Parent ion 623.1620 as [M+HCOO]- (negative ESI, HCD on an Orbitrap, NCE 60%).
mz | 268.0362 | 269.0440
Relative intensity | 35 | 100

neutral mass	578.1636
formula	C27H30O14
class	Flavonoid glycosides
smiles	CC1OC(Oc2ccc(-c3cc(=O)c4c(O)cc(OC5OC(CO)C(O)C(O)C5O)cc4o3)cc2)C(O)C(O)C1O
